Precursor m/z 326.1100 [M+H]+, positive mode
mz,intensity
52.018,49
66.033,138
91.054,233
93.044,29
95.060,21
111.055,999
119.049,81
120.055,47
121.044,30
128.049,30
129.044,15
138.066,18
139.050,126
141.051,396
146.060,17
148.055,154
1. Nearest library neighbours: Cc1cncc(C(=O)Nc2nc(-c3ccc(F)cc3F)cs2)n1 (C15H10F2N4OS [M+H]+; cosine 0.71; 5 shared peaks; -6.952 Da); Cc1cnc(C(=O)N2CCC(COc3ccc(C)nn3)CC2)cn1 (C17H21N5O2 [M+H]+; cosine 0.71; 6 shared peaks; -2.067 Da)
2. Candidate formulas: C10H15ClF3N7 (-0.7 ppm), C14H25Cl2NOS (-2.1 ppm), C12H23NO5S2 (+2.9 ppm), C15H14F3N3O2 (-3.3 ppm), C21H12FN3 (+3.7 ppm); 31 CHNOPSFCl formulas within 5 ppm
3. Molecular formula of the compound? C15H14F3N3O2
4. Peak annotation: 141.051 C8H7F2+; 120.055 C6H6N3+; 119.049 C8H7O+; 91.054 C7H7+
5. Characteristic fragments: 91.054 = benzyl/tropylium
6. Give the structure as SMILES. Cc1cnc(C(=O)NC(CO)c2ccccc2C(F)(F)F)cn1
7. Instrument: Orbitrap ID-X
8. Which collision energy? NCE 60%
